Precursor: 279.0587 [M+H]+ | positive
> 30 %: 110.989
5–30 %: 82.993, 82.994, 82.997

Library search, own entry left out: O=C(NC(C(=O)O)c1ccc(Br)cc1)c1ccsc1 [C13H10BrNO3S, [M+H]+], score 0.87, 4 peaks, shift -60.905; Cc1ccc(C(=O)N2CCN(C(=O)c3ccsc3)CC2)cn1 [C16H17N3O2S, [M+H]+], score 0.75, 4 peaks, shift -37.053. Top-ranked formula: C13H11FN2O2S. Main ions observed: 110.989 C5H3OS+, 82.994 C4H3S+. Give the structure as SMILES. NC(=O)C(NC(=O)c1ccsc1)c1ccc(F)cc1. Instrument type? Bruker timsTOF Pro 2. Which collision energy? 60 eV. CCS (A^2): 158.5.
